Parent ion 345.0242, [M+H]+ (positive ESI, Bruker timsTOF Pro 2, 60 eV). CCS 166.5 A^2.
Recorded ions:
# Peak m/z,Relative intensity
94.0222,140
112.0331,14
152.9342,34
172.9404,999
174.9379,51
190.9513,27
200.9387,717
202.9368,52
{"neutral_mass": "344.0172", "precursor_ion": "C13H15BrFN2O3+", "formula": "C13H14BrFN2O3", "groups": "amide; alcohol; benzene ring; piperidine; aryl fluoride; aryl bromide", "smiles": "NC(=O)C1(O)CCCN(C(=O)c2ccc(Br)c(F)c2)C1", "name": "1-(4-bromo-3-fluorobenzoyl)-3-hydroxypiperidine-3-carboxamide"}
